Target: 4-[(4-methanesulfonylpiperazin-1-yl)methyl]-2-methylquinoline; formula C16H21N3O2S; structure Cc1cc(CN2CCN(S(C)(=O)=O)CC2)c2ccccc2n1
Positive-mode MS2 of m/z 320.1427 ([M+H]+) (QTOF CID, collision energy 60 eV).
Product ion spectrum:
144.0813: 1000 C10H10N+; 157.0891: 146 C11H11N+; 128.0511: 79 C9H6N+; 143.0732: 73 C10H9N+; 156.0802: 44; 103.0545: 39; 97.0764: 30 C5H9N2+; 77.0391: 28 C6H5+
Collision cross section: 172.8
